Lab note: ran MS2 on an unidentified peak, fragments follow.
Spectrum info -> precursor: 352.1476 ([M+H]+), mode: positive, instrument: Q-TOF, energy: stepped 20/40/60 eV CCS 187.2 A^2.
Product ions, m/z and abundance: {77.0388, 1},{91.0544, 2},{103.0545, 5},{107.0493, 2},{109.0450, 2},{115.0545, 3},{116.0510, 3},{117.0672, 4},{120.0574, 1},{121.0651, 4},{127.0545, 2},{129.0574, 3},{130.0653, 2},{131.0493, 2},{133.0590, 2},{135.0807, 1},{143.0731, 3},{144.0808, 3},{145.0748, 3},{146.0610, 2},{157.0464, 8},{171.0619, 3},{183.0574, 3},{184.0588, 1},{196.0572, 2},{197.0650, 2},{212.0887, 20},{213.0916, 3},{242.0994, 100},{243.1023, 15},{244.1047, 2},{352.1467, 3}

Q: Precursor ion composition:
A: C17H20F2N3O3+
Q: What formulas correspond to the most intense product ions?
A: 242.0994 C12H14F2NO2+, 212.0887 C11H12F2NO+, 157.0464 C8H7F2O+, 121.0651 C8H9O+, 103.0545 C8H7+
Q: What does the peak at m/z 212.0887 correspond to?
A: C11H12F2NO+
Q: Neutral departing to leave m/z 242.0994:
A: C5H6N2O
Q: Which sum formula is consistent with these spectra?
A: C17H19F2N3O3
Q: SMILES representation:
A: c1cc(OC(F)F)cc(C2CN(Cc3nc(C4CC4)no3)CCO2)c1
Q: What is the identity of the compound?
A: 4-[(3-cyclopropyl-1,2,4-oxadiazol-5-yl)methyl]-2-[3-(difluoromethoxy)phenyl]morpholine
